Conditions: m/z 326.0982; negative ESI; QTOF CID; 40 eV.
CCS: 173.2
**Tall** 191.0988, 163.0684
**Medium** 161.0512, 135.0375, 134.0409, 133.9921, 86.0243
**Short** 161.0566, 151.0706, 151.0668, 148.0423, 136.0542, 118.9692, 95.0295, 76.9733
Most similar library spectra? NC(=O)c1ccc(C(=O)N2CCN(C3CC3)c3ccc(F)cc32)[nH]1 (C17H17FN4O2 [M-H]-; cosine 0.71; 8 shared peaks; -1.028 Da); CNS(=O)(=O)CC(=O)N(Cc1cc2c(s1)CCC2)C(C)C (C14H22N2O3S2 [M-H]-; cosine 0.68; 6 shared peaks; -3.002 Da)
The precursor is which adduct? [M-H]-
Formulas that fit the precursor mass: C12H12F3N7O (-0.2 ppm), C14H18FN3O3S (+0.6 ppm), C11H16F3N3O5 (+3.9 ppm), C13H23ClFNO3S (-5.0 ppm), C9H16ClF2N7O2 (+10.0 ppm); 58 CHNOPSFCl formulas within 10 ppm
MolecularFormula: C14H18FN3O3S
Please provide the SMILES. CNS(=O)(=O)CC(=O)N1CCN(C2CC2)c2ccc(F)cc21
